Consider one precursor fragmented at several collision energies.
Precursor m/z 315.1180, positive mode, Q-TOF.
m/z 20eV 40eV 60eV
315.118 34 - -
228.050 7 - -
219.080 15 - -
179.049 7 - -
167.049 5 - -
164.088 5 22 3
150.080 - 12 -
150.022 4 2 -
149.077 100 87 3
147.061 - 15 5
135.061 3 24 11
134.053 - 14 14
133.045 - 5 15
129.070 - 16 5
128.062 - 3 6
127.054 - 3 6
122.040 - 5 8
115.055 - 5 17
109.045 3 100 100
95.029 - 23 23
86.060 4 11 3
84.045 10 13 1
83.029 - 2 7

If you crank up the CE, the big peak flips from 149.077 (C10H10F+) to 109.045 (C7H6F+).
Which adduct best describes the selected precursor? [M+H]+. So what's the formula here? C14H19FN2O3S. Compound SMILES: O=S(=O)(N1CCOCC1)N1CCCC1c1ccc(F)cc1.
